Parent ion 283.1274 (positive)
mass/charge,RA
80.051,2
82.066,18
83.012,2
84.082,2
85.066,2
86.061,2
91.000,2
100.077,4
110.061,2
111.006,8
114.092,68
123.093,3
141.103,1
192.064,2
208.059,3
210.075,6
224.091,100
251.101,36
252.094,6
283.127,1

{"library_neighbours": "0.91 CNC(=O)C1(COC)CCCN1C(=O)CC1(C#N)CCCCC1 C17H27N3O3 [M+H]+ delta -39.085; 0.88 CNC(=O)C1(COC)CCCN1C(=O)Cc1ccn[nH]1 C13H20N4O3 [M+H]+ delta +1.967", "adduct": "[M+H]+", "neutral_mass": "282.1191", "formula": "C11H17F3N2O3", "fragments": "251.101 C10H14F3N2O2+; 224.091 C9H13F3NO2+; 210.075 C8H11F3NO2+; 208.059 C8H9F3NO2+; 114.092 C6H12NO+; 111.006 C3H2F3O+; 100.077 C5H10NO+; 82.066 C5H8N+", "groups": "amide, methoxy, pyrrolidine, trifluoromethyl", "smiles": "CNC(=O)C1(COC)CCCN1C(=O)CC(F)(F)F", "instrument": "Bruker timsTOF Pro 2", "collision_energy": "20/40/60 eV combined", "ccs": "153.0"}
